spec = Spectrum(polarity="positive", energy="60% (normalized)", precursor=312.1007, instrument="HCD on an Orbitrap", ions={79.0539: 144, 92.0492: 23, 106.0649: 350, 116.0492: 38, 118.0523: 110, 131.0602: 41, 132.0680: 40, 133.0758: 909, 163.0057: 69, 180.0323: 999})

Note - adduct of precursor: [M+H]+. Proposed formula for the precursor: C16H15ClN5+. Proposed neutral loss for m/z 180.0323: C8H8N2. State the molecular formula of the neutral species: C16H14ClN5. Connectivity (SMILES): Clc1ccc2ncnc(N3C4CCC3c3cn[nH]c3C4)c2c1.
